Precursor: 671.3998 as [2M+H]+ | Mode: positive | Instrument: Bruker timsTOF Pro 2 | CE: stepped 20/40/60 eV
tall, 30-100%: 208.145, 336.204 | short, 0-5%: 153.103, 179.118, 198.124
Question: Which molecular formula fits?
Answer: C16H25N5O3
Question: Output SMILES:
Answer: CCc1nnc(C2CCCN(CC(=O)N3CCNC(=O)C3)C2C)o1
Question: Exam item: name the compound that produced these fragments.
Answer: 4-{2-[(2S,3S)-3-(5-ethyl-1,3,4-oxadiazol-2-yl)-2-methylpiperidin-1-yl]acetyl}piperazin-2-one
